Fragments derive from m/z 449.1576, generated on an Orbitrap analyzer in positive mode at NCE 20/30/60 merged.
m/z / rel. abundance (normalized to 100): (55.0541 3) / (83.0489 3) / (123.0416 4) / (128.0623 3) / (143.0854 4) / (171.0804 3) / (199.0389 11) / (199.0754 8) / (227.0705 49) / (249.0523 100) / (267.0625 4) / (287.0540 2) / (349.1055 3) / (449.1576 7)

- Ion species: [M+Na]+
- Predicted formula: C24H26O7
- Proposed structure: CC=C(C)C(=O)OC1c2c(ccc3ccc(=O)oc23)OC1C(C)(C)OC(=O)C=C(C)C
- Which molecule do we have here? 3'-Angeloyloxy-4'-senecioyloxy-2',3'-dihydrooroselol
